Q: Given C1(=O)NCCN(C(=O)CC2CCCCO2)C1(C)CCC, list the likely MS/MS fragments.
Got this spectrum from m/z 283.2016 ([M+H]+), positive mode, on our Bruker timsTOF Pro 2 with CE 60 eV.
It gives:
Mz 67.0554 Int 21
Mz 69.0707 Int 14
Mz 79.0548 Int 17
Mz 81.0708 Int 15
Mz 85.0655 Int 100
Mz 86.0610 Int 17
Mz 86.0974 Int 37
Mz 87.0561 Int 10
Mz 97.0657 Int 12
Mz 111.0686 Int 8
Mz 112.0763 Int 21
Mz 140.1076 Int 26
CCS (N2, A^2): 169.2
